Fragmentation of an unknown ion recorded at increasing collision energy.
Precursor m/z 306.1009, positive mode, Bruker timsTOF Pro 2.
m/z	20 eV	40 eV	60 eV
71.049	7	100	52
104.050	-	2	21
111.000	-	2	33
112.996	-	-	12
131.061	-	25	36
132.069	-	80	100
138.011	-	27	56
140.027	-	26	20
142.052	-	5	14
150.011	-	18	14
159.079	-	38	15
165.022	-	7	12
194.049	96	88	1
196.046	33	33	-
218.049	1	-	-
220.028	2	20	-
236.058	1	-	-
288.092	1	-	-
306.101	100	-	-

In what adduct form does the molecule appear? [M+H]+
Molecular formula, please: C15H16ClN3O2
Which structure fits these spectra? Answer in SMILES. O=C(CC1CCCO1)Nc1cnn(-c2ccccc2Cl)c1
